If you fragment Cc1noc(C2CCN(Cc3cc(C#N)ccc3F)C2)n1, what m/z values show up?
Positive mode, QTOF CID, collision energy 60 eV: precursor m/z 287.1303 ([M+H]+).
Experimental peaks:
  107.0295  100% "C7H4F+"
  134.0403  99% "C8H5FN+"
  108.0270  19%
  83.0281  8%
  81.0140  4%
  114.0341  3% "C8H4N+"
